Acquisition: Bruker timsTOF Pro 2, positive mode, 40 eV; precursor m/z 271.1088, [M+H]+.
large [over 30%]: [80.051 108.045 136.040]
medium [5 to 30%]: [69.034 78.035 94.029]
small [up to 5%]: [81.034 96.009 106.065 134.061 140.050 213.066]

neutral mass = 270.1004
candidate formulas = C13H19O4P (-2.1 ppm), C15H14N2O3 (+4.0 ppm), C10H14F4N2O2 (+8.8 ppm); 28 CHNOPSFCl formulas within 10 ppm
formula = C15H14N2O3
fragments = 136.040 C7H6NO2+; 108.045 C6H6NO+; 94.029 C5H4NO+; 80.051 C5H6N+; 78.035 C5H4N+
smiles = O=C(Nc1ccc2c(c1)COC2)c1ncoc1C1CC1
